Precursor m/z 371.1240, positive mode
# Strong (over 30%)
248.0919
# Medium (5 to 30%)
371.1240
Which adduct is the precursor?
[M]+
Elemental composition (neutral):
C19H19N2O6+
Calculated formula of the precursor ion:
C19H19N2O6+
Class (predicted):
Amino acids, peptides, and analogues
In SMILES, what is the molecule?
Oc1ccc(C=CC(=O)NC(CC[n+]2cccc(C(=O)O)c2)C(=O)O)cc1
Instrument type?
Orbitrap ID-X
Which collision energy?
NCE 15%
